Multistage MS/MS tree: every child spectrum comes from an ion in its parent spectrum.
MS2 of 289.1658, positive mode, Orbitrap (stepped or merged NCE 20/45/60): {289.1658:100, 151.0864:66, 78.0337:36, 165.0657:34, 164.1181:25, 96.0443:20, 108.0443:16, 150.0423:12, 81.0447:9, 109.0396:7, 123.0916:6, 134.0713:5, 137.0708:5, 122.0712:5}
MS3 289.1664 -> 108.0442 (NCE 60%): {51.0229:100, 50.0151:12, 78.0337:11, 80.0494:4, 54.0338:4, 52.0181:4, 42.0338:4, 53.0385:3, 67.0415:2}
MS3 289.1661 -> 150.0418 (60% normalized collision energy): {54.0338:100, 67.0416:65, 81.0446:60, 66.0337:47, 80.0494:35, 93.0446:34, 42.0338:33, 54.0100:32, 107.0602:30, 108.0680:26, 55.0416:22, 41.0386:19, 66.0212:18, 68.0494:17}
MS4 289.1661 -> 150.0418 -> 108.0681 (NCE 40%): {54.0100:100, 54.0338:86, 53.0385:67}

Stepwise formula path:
C15H21N4O2+ -(C9H15N3O)-> C6H6NO+
C15H21N4O2+ -(C8H15N2)-> C7H6N2O2+
Q: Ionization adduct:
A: [M+H]+
Q: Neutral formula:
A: C15H20N4O2
Q: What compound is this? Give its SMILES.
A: COc1cccnc1N(C)C(=O)c1cc(C(C)C)nn1C
